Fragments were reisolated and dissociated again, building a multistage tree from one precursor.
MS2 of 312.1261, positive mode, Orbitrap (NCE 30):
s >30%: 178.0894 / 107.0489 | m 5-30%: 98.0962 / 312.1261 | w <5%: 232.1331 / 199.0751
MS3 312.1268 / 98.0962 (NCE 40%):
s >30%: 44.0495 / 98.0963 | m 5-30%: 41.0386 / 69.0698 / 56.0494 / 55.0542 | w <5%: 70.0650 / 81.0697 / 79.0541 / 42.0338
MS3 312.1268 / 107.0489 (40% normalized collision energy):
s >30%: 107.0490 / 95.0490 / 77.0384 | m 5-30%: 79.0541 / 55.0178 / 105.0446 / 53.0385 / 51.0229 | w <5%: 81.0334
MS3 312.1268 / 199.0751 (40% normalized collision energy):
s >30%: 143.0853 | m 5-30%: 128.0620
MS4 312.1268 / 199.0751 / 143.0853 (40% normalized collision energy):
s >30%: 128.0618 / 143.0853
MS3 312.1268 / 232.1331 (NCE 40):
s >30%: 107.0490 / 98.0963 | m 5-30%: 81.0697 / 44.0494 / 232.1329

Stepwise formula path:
C15H22NO4S+, minus C9H10O4S gives C6H12N+
C15H22NO4S+, minus C8H15NO3S gives C7H7O+
C15H22NO4S+, minus C2H11NO2S gives C13H11O2+, minus C2O2 gives C11H11+
C15H22NO4S+, minus CH4O2S gives C14H18NO2+
1. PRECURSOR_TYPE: [M+H]+
2. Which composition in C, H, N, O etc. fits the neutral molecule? C15H21NO4S
3. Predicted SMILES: CS(=O)(=O)C1CCCN(C(=O)Cc2ccc(O)cc2)CC1
